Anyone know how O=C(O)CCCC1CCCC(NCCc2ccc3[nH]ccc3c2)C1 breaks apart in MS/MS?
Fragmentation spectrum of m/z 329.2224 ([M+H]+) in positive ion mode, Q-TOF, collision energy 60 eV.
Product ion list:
91.0540 15 C7H7+
115.0541 22 C9H7+
117.0572 14 C8H7N+
117.0699 43
127.0541 18 C10H7+
143.0734 31 C10H9N+
144.0811 100 C10H10N+
CCS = 175.1
